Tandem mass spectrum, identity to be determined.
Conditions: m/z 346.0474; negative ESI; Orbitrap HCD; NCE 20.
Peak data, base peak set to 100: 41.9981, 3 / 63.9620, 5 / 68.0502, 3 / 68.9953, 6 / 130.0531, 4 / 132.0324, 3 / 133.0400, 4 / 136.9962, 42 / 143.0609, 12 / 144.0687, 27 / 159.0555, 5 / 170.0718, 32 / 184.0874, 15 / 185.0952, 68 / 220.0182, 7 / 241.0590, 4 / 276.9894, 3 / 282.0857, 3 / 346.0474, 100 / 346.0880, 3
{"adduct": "[M-H]-", "formula": "C13H12F3N3O3S", "groups": "sulfonamide; benzene ring; trifluoromethyl", "smiles": "n1oc(C(F)(F)F)nc1-c1ccc(S(=O)(=O)NC2(C)CC2)cc1"}
